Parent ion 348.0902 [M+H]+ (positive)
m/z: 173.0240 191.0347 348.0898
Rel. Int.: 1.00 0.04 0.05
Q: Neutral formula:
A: C17H17NO5S
Q: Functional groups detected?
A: amide; sulfone; benzene ring
Q: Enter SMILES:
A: O=S1(=O)CCC(N(C(=O)c2cc3ccccc3oc2=O)C2CC2)C1
Q: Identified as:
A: N-cyclopropyl-N-(1,1-dioxo-1lambda6-thiolan-3-yl)-2-oxo-2H-chromene-3-carboxamide
Q: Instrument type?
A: Bruker timsTOF Pro 2
Q: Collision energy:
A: 20 eV
Q: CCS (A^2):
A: 175.7
